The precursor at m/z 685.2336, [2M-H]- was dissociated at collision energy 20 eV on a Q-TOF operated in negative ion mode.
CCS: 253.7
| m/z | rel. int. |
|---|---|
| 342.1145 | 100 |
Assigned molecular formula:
C14H21N3O5S
